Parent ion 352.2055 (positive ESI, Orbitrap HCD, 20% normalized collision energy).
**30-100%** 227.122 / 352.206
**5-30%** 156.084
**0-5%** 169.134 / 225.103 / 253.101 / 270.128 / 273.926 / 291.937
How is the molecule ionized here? [M+H]+
Suggest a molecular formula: C18H29N3O2S
Which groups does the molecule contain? urea, morpholine, thiazole
Write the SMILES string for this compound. CC(C)(C)c1csc(C2CN(C(=O)NC3CCCCC3)CCO2)n1
